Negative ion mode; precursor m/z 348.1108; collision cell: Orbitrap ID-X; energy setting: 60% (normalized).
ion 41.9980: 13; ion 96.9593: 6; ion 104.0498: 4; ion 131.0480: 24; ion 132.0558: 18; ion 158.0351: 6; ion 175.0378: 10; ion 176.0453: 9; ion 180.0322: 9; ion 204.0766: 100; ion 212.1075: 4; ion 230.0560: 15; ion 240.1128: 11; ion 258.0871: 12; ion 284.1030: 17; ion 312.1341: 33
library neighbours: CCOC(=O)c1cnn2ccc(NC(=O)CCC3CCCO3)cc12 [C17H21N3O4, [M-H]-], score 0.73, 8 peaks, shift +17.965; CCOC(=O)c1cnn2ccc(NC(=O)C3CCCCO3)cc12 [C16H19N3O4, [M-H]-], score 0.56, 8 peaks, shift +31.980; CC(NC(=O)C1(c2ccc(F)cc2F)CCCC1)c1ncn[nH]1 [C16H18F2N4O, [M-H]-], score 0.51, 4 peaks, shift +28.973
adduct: [M+Cl]-
formula: C17H19N3O3
fragments: 312.1341 C17H18N3O3-; 284.1030 C15H14N3O3-; 258.0871 C13H12N3O3-; 230.0560 C11H8N3O3-; 204.0766 C10H10N3O2-; 132.0558 C7H6N3-; 131.0480 C7H5N3-; 41.9980 CNO-
smiles: CCOC(=O)c1cnn2ccc(NC(=O)C3CC=CCC3)cc12
